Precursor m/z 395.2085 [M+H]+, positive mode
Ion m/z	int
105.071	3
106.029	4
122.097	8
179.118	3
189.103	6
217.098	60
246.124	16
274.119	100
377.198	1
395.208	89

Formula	C22H26N4O3
Rdbe	12
Groups	amide; benzene ring; pyridine; piperidine
Smiles	O=C(CNC(=O)C1CCCN(C(=O)c2ccncc2)C1)NCCc1ccccc1
Instrument	Bruker timsTOF Pro 2
Collision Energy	20 eV
Ccs	189.6
